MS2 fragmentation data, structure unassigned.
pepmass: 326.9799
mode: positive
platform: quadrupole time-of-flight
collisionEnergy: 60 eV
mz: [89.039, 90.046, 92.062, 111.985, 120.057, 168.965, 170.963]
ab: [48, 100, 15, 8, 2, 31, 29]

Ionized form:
[M+H]+
Which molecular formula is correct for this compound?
C12H11BrN2O2S
Inferred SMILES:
COc1c(Br)cccc1CNC(=O)c1cscn1
